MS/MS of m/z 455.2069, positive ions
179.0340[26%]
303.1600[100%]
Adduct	[M+H]+
Neutral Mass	454.1992
Formula	C26H30O7
Class	Phenylpropanoids and polyketides > Flavonoids > Flavans
Np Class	Shikimates and Phenylpropanoids > Flavonoids
Smiles	C=C(C)C(CC=C(C)C)Cc1c(O)cc(OC)c2c1OC(c1ccc(O)cc1O)C(O)C2=O
Name	Kushenol I
Main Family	Fabaceae
Instrument	Orbitrap ID-X
Collision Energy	NCE 15%
